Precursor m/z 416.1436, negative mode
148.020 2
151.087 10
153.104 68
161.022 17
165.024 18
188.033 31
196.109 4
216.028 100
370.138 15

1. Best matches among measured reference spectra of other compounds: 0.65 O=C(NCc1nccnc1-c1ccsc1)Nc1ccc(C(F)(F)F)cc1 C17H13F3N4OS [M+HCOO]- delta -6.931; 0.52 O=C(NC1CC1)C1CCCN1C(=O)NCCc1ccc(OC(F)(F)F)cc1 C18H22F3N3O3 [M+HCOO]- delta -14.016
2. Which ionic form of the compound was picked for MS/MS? [M+HCOO]-
3. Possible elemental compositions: C17H20F3N3O3 (-0.8 ppm), C9H22ClF4N7O2 (-1.5 ppm), C12H23F2N5O4S (+4.1 ppm); 83 CHNOPSFCl formulas within 10 ppm
4. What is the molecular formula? C17H20F3N3O3
5. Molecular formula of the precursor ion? C18H21F3N3O5-
6. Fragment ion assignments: 370.138 C17H19F3N3O3-; 216.028 C9H5F3NO2-; 196.109 C9H14N3O2-; 188.033 C8H5F3NO-; 165.024 C8H4FNO2-; 161.022 C7H4F3O-; 153.104 C8H13N2O-; 151.087 C8H11N2O-
7. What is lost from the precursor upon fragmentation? CH2O2 (formic acid from the adduct) to 370.138
8. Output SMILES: CN1CC2C(CCCN2C(=O)NCc2ccc(OC(F)F)c(F)c2)C1=O
9. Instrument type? Bruker timsTOF Pro 2
10. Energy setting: 40 eV
11. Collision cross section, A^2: 195.1
